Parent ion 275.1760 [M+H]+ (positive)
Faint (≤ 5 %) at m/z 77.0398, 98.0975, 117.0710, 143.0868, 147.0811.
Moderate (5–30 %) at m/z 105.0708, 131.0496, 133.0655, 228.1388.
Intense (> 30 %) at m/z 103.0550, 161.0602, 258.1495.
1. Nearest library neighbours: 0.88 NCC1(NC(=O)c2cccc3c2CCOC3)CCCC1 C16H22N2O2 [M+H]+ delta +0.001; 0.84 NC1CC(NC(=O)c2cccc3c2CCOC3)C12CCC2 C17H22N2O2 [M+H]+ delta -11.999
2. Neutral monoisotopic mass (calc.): 274.1681
3. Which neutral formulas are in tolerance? C16H22N2O2 (+2.2 ppm), C15H27ClO2 (-4.5 ppm), C11H22F4N2O (+6.9 ppm); 8 CHNOPSFCl formulas within 10 ppm
4. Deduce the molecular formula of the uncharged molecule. C16H22N2O2
5. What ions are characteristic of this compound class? 77.0398 = phenyl
6. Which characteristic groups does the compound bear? amide, primary amine, benzene ring, piperidine
7. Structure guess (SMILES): C(=O)(c1cccc2c1CCOC2)N1CCCCC1CN
8. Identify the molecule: 1-[1-(3,4-dihydro-1H-2-benzopyran-5-carbonyl)piperidin-2-yl]methanamine
9. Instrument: Bruker timsTOF Pro 2
10. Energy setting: 40 eV
11. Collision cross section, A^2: 168.7
